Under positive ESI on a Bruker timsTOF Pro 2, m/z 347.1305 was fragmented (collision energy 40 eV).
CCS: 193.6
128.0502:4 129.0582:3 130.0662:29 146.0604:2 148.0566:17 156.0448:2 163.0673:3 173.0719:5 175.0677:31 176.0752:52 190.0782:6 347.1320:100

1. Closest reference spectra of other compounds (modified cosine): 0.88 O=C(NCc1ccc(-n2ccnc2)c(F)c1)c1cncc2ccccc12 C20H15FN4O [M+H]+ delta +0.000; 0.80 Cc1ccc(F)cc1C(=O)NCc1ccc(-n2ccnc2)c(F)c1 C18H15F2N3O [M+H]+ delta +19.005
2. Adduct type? [M+H]+
3. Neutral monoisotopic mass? 346.1230
4. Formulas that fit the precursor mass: C20H15FN4O (+0.7 ppm), C13H25Cl2FN2O3 (+1.7 ppm), C11H21ClF2N4O4 (+3.7 ppm), C13H12F2N10 (+5.1 ppm); 84 CHNOPSFCl formulas within 10 ppm
5. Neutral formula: C20H15FN4O
6. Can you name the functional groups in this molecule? amide; benzene ring; pyridine; imidazole; aryl fluoride
7. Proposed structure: O=C(NCc1ccc(-n2ccnc2)c(F)c1)c1ccnc2ccccc12
